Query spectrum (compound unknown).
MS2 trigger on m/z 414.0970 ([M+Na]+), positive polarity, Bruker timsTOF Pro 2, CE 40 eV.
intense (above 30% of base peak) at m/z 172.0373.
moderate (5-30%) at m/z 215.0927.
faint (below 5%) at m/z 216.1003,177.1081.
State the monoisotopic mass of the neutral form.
391.1090
Assign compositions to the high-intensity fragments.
172.0373 C8H7NNaO2+
Give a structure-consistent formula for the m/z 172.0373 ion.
C8H7NNaO2+
Precursor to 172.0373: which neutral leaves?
C11H14O4S
Q: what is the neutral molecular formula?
C19H21NO6S
How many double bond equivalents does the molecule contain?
10
Identify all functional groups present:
carboxylic acid, aniline nitrogen, sulfonamide, benzene ring
Output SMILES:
CCCCN(c1ccccc1C(=O)O)S(=O)(=O)c1ccc2c(c1)OCCO2
